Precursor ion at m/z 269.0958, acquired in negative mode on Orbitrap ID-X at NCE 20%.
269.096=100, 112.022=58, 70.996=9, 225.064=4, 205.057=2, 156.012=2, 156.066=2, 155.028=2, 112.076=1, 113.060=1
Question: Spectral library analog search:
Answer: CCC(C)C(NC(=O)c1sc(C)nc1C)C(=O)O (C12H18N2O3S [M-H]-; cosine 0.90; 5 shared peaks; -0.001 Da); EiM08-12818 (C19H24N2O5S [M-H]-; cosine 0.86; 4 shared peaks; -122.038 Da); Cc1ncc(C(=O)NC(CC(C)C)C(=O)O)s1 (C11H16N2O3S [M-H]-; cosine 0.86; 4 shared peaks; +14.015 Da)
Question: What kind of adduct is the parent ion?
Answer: [M-H]-
Question: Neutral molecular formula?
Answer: C12H18N2O3S
Question: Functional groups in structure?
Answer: carboxylic acid, amide, thiazole
Question: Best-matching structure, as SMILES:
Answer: Cc1nc(C)c(C(=O)NC(C)(C(=O)O)C(C)C)s1
